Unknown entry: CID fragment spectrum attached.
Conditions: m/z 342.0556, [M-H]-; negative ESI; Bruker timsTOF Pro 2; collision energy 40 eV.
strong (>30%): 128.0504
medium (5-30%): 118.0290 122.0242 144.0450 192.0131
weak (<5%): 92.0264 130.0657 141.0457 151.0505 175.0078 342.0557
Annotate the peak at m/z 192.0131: C9H6NO2S-. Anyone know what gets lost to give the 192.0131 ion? C7H6N2O2. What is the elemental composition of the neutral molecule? C16H13N3O4S. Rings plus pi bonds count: 12. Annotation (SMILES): O=[N+]([O-])c1ccc(CNS(=O)(=O)c2cccc3cnccc23)cc1.
